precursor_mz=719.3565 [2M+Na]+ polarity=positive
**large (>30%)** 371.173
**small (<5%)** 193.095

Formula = C22H24N2O2
Fragments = 371.173 C22H24N2NaO2+; 193.095 C8H14N2NaO2+
Smiles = CC(=O)N(C)CC(=O)NCC1CC2c3ccccc3C1c1ccccc12
Instrument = Bruker timsTOF Pro 2
Collision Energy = 40 eV
Ccs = 275.0
